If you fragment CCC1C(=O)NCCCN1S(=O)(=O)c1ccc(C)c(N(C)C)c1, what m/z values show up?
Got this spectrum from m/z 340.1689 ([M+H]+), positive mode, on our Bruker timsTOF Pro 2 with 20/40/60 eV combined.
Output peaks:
high [above 30% of base peak] | 312.175 [C15H26N3O2S+],134.097 [C9H12N+]
mid [5-30%] | 340.170 [C16H26N3O3S+],269.133 [C13H21N2O2S+],119.073 [C8H9N+],118.066 [C8H8N+],91.055 [C7H7+],82.065 [C5H8N+],72.082 [C4H10N+]
low [below 5%] | 93.070 [C7H9+],241.102 [C11H17N2O2S+],94.065 [C6H8N+],77.039 [C6H5+],167.041 [C8H9NOS+],182.064 [C9H12NOS+],148.112
